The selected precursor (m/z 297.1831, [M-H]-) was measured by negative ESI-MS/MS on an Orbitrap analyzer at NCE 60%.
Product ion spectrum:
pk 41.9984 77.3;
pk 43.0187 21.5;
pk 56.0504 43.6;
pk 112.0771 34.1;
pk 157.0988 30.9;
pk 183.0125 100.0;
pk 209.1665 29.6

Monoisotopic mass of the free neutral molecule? 298.1893
What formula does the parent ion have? C15H25N2O4-
Fragment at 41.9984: CNO-
Assign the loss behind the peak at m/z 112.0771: C9H15NO3
Give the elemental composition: C15H26N2O4
What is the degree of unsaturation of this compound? 4
Enter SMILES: CC1OC(C)C(C(=O)N2CCCN(CC(=O)O)CC2)C1C
